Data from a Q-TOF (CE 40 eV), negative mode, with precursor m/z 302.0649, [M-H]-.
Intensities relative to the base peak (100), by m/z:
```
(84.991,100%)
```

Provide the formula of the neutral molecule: C13H12F3NO4
2D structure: O=C(O)C1(C(=O)NCc2ccccc2OC(F)(F)F)CC1
Which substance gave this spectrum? 1-({[2-(trifluoromethoxy)phenyl]methyl}carbamoyl)cyclopropane-1-carboxylic acid
